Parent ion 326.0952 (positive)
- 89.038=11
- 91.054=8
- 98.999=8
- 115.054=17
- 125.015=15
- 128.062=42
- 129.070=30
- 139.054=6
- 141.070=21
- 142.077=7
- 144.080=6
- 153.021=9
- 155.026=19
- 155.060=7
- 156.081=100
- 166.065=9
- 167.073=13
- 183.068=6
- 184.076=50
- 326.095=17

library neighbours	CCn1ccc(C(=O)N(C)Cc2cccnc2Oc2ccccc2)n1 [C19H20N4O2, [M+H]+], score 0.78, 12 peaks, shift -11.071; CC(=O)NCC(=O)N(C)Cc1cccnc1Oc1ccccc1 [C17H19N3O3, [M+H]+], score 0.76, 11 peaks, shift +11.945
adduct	[M+H]+
candidate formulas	C16H17ClFNO3 (-0.5 ppm), C8H19Cl2F2N5O2 (-1.4 ppm), C15H9F2N7 (-2.5 ppm), C19H16ClNO2 (+3.0 ppm); 34 CHNOPSFCl formulas within 5 ppm
formula	C19H16ClNO2
fragments	184.076 C12H10NO+, 167.073 C12H9N+, 156.081 C11H10N+, 155.026 C8H8ClO+, 129.070 C10H9+, 128.062 C10H8+, 125.015 C7H6Cl+, 89.038 C7H5+
smiles	Cc1cc(OCC(=O)Nc2cccc3ccccc23)ccc1Cl
instrument	Orbitrap ID-X, MSn scans merged into one pseudo-MS2
collision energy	merged NCE 20/30/40/60
